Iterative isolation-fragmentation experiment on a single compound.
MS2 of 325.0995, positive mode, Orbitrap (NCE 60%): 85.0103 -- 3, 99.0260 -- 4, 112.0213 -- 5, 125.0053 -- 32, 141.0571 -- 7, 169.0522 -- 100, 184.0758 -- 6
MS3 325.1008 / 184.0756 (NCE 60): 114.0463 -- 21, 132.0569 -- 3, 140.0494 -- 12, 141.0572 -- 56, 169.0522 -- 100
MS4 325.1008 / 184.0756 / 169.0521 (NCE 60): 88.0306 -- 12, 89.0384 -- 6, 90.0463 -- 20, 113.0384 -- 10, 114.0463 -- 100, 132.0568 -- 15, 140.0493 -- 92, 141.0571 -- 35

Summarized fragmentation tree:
C18H17N2O2S+, minus C6H7NOS gives C12H10NO+, minus CH3 gives C11H7NO+
Name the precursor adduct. [M+H]+. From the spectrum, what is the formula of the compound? C18H16N2O2S. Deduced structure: COc1ccc(C=NNC(=O)c2sccc2C)c2ccccc12.
